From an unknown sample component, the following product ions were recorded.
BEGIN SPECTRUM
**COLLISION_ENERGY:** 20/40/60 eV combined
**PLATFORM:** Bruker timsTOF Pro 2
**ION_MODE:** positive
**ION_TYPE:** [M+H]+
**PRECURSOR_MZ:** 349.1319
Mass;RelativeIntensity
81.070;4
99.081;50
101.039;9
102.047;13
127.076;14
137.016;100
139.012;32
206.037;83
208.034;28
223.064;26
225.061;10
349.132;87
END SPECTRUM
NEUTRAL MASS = 348.1241
PRECURSOR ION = C18H22ClN2O3+
FRAGMENTS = 223.064 C11H12ClN2O+, 206.037 C11H9ClNO+, 99.081 C6H11O+
FORMULA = C18H21ClN2O3
RDBE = 9
GROUPS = amide; benzene ring; aryl chloride
SMILES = c1(C)nc(CNC(=O)C2CCCOC2C)oc1-c1ccc(Cl)cc1
